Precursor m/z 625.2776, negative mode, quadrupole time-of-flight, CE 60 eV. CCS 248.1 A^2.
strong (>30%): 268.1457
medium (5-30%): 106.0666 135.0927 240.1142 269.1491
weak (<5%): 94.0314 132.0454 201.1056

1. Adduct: [2M-H]-
2. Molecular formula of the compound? C17H19N3O3
3. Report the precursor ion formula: C34H37N6O6-
4. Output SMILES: C(=O)(O)Cc1cccc(NC(=O)c2cn(CC)nc2C2CC2)c1
